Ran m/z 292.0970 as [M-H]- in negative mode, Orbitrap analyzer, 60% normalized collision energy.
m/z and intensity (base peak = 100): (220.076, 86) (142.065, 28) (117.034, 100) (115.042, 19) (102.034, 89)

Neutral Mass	293.1052
Formula	C18H15NO3
Class	Oxazoles
Groups	carboxylic acid; benzene ring
Smiles	O=C(O)CCc1nc(-c2ccccc2)c(-c2ccccc2)o1
Name	oxaprozin
